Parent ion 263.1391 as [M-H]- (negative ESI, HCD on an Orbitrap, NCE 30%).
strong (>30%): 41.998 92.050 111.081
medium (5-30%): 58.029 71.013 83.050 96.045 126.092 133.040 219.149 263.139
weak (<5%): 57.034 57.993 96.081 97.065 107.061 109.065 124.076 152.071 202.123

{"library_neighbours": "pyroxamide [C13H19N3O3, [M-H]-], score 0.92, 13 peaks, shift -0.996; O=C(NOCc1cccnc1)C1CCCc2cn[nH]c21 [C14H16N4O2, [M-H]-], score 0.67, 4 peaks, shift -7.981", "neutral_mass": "264.1474", "candidate_formulas": "C8H21N6O2P (+0.1 ppm), C9H21ClN6O (-0.6 ppm), C7H17FN8O2 (+2.0 ppm), C12H22F2N2S (-3.0 ppm), C14H20N2O3 (-3.8 ppm); 6 CHNOPSFCl formulas within 5 ppm", "formula": "C14H20N2O3", "rdbe": "6", "np_class": "Amino acids and Peptides / Small peptides / Dipeptides", "name": "Vorinostat", "smiles": "O=C(CCCCCCC(=O)Nc1ccccc1)NO", "reported_from": "Humicola fuscoatra"}
